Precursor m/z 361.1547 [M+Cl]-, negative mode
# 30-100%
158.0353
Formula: C17H22N6O
Smiles: CCn1nnnc1-c1cccc(NC(=O)N2CCC(C3CC3)C2)c1
Instrument: Orbitrap ID-X
Collision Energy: 60% (normalized)
